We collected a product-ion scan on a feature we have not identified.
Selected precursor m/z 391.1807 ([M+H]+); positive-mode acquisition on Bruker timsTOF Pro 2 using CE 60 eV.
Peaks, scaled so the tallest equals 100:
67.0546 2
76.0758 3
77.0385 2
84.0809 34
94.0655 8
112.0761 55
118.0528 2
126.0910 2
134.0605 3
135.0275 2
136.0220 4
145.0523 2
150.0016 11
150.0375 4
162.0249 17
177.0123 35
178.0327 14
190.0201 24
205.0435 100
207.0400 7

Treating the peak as [M+H]+ leaves a neutral of 391.1807 - 1.0073 = 390.1734 Da.
Searched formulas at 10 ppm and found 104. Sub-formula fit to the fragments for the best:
C13H25F3N4O6 +2.1 ppm, 93%
C19H26N4O3S +2.2 ppm, 98%
C18H28ClFN2O4 +3.2 ppm, 94%
C17H28FN2O5P +3.7 ppm, 98%
Equal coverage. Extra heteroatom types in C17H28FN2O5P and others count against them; C19H26N4O3S stands (+2.2 ppm, RDBE 9).
Subformula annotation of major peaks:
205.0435 C10H9N2OS+, loss of C9H18N2O2
190.0201 C9H6N2OS+, loss of C10H21N2O2
177.0123 C8H5N2OS+, loss of C11H22N2O2
112.0761 C6H10NO+, loss of C13H17N3O2S
84.0809 C5H10N+, loss of C14H17N3O3S; tetrahydropyridinium (piperidine type)
Possible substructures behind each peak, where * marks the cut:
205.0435 *C(=O)Nc1nc2ccc(CC)cc2s1
190.0201 *Cc1ccc2nc(NC(*)=O)sc2c1
177.0123 *C(=O)Nc1nc2ccc(*)cc2s1
84.0809 *C1CCN(*)CC1
Output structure CCc1ccc2nc(NC(=O)N3CCC(C(=O)NCCCO)CC3)sc2c1, formula C19H26N4O3S.
